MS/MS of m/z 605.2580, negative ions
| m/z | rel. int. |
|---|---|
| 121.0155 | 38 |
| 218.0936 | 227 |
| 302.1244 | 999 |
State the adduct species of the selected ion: [2M-H]-. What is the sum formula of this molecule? C14H17N5O3. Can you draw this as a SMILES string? Cc1noc(C2CN(C(=O)c3ccc(O)nc3)CCN2C)n1. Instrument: Bruker timsTOF Pro 2. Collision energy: stepped 20/40/60 eV. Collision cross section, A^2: 249.9.
